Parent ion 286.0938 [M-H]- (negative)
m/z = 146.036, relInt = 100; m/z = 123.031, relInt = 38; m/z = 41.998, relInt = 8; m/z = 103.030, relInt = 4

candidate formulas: C8H22ClN5S2 (+2.0 ppm), C13H13N5O3 (-2.7 ppm), C13H16ClF2N3 (+3.5 ppm); 14 CHNOPSFCl formulas within 5 ppm
formula: C13H13N5O3
precursor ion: C13H12N5O3-
smiles: Cc1nnc(NC(=O)c2ccc(C(=O)O)nc2)n1C1CC1
instrument: Orbitrap ID-X
collision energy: NCE 60
